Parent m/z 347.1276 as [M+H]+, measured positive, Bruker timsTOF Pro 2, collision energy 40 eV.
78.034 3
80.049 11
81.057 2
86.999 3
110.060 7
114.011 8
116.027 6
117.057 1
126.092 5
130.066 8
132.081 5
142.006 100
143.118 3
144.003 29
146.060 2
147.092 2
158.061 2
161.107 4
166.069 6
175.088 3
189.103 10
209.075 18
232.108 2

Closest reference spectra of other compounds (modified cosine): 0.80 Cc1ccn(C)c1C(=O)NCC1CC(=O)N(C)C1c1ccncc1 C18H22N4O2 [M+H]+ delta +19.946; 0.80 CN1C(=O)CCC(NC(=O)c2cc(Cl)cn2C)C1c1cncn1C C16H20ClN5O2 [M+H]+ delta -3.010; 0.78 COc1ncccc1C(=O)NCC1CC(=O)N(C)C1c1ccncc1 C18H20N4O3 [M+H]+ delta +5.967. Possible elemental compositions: C17H19ClN4O2 (+1.9 ppm), C12H24FO8P (+3.0 ppm), C17H24F2OS2 (-9.7 ppm); 89 CHNOPSFCl formulas within 10 ppm. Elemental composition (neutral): C17H19ClN4O2. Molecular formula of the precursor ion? C17H20ClN4O2+. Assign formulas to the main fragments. 189.103 C11H13N2O+, 142.006 C6H5ClNO+, 80.049 C5H6N+. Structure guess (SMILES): CN1C(=O)CC(CNC(=O)c2cc(Cl)cn2C)C1c1ccncc1.
